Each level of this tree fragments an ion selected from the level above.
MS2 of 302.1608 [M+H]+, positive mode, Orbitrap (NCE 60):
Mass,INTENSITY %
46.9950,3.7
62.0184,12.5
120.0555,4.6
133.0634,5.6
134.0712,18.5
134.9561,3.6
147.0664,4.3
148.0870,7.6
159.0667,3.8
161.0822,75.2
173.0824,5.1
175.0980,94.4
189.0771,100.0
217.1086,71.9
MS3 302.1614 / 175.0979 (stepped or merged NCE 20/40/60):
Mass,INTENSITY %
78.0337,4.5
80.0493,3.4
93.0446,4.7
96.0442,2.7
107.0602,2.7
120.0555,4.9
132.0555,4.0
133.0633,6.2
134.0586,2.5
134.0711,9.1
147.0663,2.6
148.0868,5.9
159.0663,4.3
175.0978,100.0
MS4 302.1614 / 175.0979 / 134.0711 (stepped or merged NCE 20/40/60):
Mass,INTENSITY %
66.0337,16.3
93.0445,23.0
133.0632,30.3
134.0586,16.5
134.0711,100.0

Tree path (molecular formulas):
C15H20N5O2+, minus C6H9NO2 gives C9H11N4+, minus C2H3N gives C7H8N3+
- Composition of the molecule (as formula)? C15H19N5O2
- Predicted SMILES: O1CCN(c2nc3cccnc3n2C)CC1C(=O)NC1CC1
